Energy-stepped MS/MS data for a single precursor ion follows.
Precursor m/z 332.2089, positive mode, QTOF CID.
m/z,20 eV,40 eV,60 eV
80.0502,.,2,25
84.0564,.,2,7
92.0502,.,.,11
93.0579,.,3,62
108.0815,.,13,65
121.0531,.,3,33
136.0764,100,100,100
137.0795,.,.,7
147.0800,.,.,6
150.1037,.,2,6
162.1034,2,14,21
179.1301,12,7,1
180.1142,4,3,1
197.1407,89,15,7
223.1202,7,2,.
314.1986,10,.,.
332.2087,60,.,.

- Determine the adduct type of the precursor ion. [M+H]+
- Neutral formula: C17H25N5O2
- Molecular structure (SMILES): CC(C)c1[nH]ccc1C(=O)NCC1CC(c2nncn2C)CC1O
